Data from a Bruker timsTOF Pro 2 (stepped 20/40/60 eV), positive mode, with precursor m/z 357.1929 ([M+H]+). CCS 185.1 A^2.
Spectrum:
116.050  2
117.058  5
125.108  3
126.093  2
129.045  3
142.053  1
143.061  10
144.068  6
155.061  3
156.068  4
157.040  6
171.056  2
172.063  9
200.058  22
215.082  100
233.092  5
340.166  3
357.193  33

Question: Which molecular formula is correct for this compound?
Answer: C19H24N4O3
Question: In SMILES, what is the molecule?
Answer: COc1ccc(C)cc1-n1ccc(C(=O)N2CC(C(N)=O)CCC2C)n1
